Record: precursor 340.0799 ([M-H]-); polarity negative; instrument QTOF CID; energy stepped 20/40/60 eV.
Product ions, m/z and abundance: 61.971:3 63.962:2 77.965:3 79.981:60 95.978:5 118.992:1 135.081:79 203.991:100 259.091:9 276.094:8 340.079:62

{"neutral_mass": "341.0868", "precursor_ion": "C14H18N3O3S2-", "fragments": "259.091 C14H15N2OS-; 203.991 C5H6N3O2S2-; 135.081 C9H11O-; 95.978 C3N2S-; 79.981 H2NO2S-", "formula": "C14H19N3O3S2", "groups": "aniline nitrogen, sulfonamide, benzene ring, thiazole", "smiles": "CC(C)c1ccccc1OCCNc1ncc(S(N)(=O)=O)s1", "name": "2-({2-[2-(propan-2-yl)phenoxy]ethyl}amino)-1,3-thiazole-5-sulfonamide"}
